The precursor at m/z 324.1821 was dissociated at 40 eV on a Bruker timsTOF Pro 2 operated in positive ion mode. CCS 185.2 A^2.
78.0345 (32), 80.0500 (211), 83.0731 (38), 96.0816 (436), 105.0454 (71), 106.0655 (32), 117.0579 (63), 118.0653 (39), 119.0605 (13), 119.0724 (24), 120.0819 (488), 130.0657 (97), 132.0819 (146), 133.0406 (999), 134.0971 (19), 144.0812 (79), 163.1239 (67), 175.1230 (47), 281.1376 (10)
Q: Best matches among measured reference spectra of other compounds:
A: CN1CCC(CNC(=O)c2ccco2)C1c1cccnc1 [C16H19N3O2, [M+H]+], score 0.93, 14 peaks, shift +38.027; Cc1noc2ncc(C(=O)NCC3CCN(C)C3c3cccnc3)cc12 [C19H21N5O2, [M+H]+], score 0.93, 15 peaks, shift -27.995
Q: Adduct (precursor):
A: [M+H]+
Q: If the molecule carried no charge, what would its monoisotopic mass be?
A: 323.1746
Q: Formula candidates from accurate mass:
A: C18H21N5O (+0.7 ppm), C12H26ClN5O3 (+7.4 ppm), C18H26FNOS (+9.0 ppm); 22 CHNOPSFCl formulas within 10 ppm
Q: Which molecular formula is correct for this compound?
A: C18H21N5O
Q: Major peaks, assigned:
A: 133.0406 C7H5N2O+; 120.0819 C8H10N+; 96.0816 C6H10N+
Q: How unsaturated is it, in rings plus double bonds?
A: 11
Q: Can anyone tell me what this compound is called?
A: 4-cyano-1-methyl-N-{[(2R,3S)-1-methyl-2-(pyridin-3-yl)pyrrolidin-3-yl]methyl}-1H-pyrrole-2-carboxamide
Q: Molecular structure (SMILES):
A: CN1CCC(CNC(=O)c2cc(C#N)cn2C)C1c1cccnc1
